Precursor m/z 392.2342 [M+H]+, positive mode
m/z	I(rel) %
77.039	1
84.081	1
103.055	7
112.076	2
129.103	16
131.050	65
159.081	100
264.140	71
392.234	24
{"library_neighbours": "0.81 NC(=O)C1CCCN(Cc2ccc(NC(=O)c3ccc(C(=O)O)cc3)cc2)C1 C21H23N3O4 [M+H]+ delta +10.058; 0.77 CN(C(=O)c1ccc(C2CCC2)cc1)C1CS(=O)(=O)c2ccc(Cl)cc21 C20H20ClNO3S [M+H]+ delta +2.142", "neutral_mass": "391.2260", "formula": "C24H29N3O2", "smiles": "NC(=O)C1CCCN(Cc2ccc(NC(=O)c3ccc(C4CCC4)cc3)cc2)C1", "name": "1-{[4-(4-cyclobutylbenzamido)phenyl]methyl}piperidine-3-carboxamide", "instrument": "Bruker timsTOF Pro 2", "collision_energy": "stepped 20/40/60 eV", "ccs": "214.0"}
